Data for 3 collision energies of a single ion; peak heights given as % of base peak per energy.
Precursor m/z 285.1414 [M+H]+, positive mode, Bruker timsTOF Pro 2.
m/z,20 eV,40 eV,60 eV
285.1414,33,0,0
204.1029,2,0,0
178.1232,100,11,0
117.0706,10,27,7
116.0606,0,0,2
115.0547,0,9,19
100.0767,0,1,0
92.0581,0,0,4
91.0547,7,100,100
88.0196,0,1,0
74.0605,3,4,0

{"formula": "C14H18F2N2O2", "smiles": "C(F)(F)CNC(=O)N1CCOC(Cc2ccccc2)C1"}
